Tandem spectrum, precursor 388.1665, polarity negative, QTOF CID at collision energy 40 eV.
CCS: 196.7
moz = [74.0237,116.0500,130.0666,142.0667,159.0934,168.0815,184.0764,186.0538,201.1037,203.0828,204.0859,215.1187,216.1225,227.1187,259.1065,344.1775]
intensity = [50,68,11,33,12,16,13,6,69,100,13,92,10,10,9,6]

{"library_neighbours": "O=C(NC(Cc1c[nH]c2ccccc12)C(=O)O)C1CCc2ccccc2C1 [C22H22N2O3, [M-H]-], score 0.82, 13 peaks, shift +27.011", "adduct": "[M-H]-", "formula": "C23H23N3O3", "fragments": "215.1187 C13H15N2O-, 203.0828 C11H11N2O2-, 201.1037 C12H13N2O-, 184.0764 C12H10NO-, 168.0815 C12H10N-, 142.0667 C10H8N-, 116.0500 C8H6N-, 74.0237 C2H4NO2-", "smiles": "O=C(CCCc1c[nH]c2ccccc12)NC(Cc1c[nH]c2ccccc12)C(=O)O"}
